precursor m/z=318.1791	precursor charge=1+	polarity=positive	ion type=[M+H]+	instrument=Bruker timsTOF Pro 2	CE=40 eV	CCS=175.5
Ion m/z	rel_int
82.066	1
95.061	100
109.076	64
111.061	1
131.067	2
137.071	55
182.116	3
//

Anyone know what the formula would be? C15H22F3N3O
Putative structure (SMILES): CN(C(=O)CCc1ccn(C)n1)C1CCC(C(F)(F)F)CC1
